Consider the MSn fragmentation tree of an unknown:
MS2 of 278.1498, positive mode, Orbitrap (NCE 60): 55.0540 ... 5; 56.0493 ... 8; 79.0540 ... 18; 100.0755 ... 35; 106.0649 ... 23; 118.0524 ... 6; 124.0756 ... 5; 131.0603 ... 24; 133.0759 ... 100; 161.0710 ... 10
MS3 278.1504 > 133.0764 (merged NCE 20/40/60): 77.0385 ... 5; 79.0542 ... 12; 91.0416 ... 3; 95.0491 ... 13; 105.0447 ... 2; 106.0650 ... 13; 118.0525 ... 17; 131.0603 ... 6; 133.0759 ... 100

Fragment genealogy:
C14H20N3O3+ -(C6H11NO3)-> C8H9N2+
{"adduct": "[M+H]+", "formula": "C14H19N3O3", "smiles": "C(CCNC(=O)C1CCc2ncncc2C1)CC(=O)O"}
